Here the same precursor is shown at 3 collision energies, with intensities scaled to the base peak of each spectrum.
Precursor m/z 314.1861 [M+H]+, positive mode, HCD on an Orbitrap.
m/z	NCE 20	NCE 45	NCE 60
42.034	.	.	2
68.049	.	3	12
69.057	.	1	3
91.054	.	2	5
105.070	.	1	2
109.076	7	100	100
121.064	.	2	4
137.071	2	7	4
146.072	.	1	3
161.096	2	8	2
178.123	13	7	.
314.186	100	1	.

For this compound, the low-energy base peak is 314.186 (C18H24N3O2+) and the high-energy base peak is 109.076 (C6H9N2+).
Key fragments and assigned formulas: 178.123 C11H16NO+; 109.076 C6H9N2+; 68.049 C4H6N+. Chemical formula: C18H23N3O2. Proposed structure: COc1ccc(C2CCN(C(=O)Cc3c(C)n[nH]c3C)C2)cc1.
